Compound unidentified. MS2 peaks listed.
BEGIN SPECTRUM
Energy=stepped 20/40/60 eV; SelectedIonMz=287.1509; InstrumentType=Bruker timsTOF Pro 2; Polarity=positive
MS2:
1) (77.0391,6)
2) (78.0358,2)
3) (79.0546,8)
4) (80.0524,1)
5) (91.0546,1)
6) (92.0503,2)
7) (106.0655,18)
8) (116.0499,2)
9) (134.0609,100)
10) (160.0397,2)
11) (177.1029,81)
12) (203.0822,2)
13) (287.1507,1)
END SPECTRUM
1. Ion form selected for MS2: [M+H]+
2. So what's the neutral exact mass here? 286.1430
3. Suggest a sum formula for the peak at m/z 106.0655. C7H8N+
4. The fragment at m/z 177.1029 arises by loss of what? C5H6N2O
5. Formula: C15H18N4O2
6. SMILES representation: CN(Cc1cccc(C(N)=O)c1)Cc1nnc(C2CC2)o1
